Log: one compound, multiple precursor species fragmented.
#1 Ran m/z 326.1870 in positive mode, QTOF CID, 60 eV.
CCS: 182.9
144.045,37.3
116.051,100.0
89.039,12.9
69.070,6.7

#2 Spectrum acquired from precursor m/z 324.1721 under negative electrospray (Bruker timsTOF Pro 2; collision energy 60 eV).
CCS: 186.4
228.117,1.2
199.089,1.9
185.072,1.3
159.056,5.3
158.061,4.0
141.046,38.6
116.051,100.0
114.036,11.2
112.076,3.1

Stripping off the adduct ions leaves 325.1797 from 326.1870 as [M+H]+; 325.1794 from 324.1721 as [M-H]-.
Formula: C19H23N3O2
Fragments: from the [M+H]+ precursor, 144.045 C9H6NO+; 116.051 C8H6N+; 69.070 C5H9+
Smiles: O=C(NC1CCN(C(=O)C2CCCC2)C1)c1cccc2cc[nH]c12
